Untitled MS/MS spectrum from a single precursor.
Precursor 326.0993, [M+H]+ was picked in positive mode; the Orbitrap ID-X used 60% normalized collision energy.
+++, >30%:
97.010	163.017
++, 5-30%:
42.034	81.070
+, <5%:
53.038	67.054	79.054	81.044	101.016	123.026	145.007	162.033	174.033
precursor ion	C14H20N3O2S2+
formula	C14H19N3O2S2
rdbe	7
smiles	O=S(=O)(NCC1(c2cccs2)CCCC1)c1cn(C)cn1
